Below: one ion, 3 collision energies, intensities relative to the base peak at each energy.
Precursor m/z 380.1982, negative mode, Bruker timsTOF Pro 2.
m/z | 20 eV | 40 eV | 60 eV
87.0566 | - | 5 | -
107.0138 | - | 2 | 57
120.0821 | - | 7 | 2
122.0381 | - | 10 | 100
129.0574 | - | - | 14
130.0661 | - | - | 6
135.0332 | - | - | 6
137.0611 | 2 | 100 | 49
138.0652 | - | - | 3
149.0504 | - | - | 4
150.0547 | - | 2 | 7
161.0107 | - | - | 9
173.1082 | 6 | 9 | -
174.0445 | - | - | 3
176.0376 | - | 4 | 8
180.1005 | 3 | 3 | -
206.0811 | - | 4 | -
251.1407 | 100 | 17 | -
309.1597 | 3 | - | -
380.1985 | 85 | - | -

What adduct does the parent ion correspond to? [M-H]-
Main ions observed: 251.1407 C13H19N2O3-; 137.0611 C8H9O2-
Anyone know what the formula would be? C22H27N3O3
Molecular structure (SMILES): CCN(Cc1ccc2[nH]ccc2c1)C(=O)NC(C)c1ccc(OC)c(OC)c1
Chemical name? 1-[1-(3,4-dimethoxyphenyl)ethyl]-3-ethyl-3-[(1H-indol-5-yl)methyl]urea
